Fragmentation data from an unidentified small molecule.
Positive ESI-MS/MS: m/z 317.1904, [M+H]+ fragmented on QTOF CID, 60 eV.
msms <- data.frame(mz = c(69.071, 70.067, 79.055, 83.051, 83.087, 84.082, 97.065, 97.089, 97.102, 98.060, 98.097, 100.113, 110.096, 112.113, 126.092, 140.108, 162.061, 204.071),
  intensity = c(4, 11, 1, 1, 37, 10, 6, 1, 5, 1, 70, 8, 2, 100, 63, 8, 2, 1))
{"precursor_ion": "C15H29N2O3S+", "fragments": "140.108 C8H14NO+; 126.092 C7H12NO+; 112.113 C7H14N+; 100.113 C6H14N+; 98.097 C6H12N+; 84.082 C5H10N+; 83.087 C6H11+; 70.067 C4H8N+", "diagnostic_ions": "84.082 = tetrahydropyridinium (piperidine type)", "formula": "C15H28N2O3S", "rdbe": "3", "smiles": "CC1CCC(NS(=O)(=O)CC(=O)N2CCC(C)CC2)CC1"}
